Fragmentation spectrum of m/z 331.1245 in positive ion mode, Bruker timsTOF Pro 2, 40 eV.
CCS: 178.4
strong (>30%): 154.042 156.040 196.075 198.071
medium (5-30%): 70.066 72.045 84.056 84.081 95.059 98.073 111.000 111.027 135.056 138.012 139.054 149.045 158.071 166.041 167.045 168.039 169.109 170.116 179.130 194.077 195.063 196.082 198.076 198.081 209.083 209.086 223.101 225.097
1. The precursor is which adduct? [M+H]+
2. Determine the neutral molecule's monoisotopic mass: 330.1169
3. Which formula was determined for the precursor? C15H24ClN2O2S+
4. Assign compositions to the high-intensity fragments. 209.083 C11H14ClN2+, 166.041 C9H9ClN+, 154.042 C8H9ClN+, 138.012 C7H5ClN+, 111.000 C6H4Cl+, 95.059 C5H7N2+, 84.081 C5H10N+, 70.066 C4H8N+
5. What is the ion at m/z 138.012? C7H5ClN+
6. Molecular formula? C15H23ClN2O2S
7. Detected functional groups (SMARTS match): sulfone; tertiary amine; aniline nitrogen; benzene ring; piperazine; aryl chloride
8. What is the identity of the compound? 1-(4-chlorophenyl)-4-[2-(propane-2-sulfonyl)ethyl]piperazine
9. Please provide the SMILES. CC(C)S(=O)(=O)CCN1CCN(c2ccc(Cl)cc2)CC1
